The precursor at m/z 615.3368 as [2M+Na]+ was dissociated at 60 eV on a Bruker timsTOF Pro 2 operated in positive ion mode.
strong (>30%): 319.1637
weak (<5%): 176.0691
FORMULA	C15H24N2O4
SMILES	O=C(O)CC1CCN(C(=O)CN2CCCCCC2=O)CC1
